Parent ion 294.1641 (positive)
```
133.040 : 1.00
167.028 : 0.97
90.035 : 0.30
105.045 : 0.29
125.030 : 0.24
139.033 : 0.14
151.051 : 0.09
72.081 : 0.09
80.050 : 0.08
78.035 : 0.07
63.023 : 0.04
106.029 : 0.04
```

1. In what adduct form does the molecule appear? [M+H]+
2. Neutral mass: 293.1562
3. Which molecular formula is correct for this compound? C15H23N3OS
4. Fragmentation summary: 167.028 C7H7N2OS+; 133.040 C7H5N2O+; 125.030 C6H7NS+; 105.045 C6H5N2+; 90.035 C6H4N+
5. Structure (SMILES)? CC(C)(C)Sc1cc(CNC(=O)N2CCCC2)ccn1
6. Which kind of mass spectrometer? Bruker timsTOF Pro 2
7. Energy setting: 60 eV
8. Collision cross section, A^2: 172.7
